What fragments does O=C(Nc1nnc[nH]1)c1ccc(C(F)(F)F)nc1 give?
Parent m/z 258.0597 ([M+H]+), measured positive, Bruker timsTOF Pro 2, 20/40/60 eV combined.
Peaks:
msms = {258.0605: (1000, "C9H7F3N5O+"), 240.0498: (799, "C9H5F3N5+"), 174.0168: (210, "C7H3F3NO+"), 148.0375: (173, "C6H5F3N+"), 146.0219: (461, "C6H3F3N+"), 128.0311: (368, "C6H4F2N+"), 111.0306: (165, "C3H3N4O+"), 78.0340: (162, "C5H4N+")}
Ion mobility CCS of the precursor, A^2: 158.9
